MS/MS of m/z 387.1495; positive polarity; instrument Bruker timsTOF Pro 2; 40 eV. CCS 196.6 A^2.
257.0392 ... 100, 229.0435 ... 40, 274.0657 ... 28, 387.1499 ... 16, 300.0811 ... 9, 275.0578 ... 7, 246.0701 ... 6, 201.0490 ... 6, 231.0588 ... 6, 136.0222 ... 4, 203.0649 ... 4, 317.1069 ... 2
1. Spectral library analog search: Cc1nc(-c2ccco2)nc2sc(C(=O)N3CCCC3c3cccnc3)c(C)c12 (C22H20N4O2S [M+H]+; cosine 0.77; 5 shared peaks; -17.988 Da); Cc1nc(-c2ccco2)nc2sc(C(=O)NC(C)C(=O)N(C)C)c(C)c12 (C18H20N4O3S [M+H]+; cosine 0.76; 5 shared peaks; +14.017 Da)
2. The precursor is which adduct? [M+H]+
3. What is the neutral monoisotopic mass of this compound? 386.1413
4. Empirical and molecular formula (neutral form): C19H22N4O3S
5. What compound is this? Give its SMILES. Cc1nc(-c2ccco2)nc2sc(C(=O)NCCNC(=O)C(C)C)c(C)c12
